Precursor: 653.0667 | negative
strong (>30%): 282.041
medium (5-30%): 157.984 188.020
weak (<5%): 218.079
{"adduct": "[2M-H]-", "formula": "C14H11F2NO4S", "precursor_ion": "C28H21F4N2O8S2-", "fragments": "157.984 C6H3FO2S-", "rdbe": "9", "groups": "carboxylic acid, aniline nitrogen, sulfonamide, benzene ring, aryl fluoride", "smiles": "CN(c1ccc(F)cc1)S(=O)(=O)c1ccc(F)c(C(=O)O)c1", "instrument": "Bruker timsTOF Pro 2", "collision_energy": "40 eV", "ccs": "227.3"}
